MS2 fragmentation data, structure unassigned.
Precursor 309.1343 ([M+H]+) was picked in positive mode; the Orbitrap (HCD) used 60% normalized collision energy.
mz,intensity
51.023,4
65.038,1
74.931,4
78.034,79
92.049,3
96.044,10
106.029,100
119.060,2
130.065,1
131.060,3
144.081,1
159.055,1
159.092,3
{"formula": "C17H16N4O2", "groups": "amide; benzene ring; pyridine; pyrazole", "name": "nifenazone", "smiles": "Cc1c(NC(=O)c2cccnc2)c(=O)n(-c2ccccc2)n1C"}
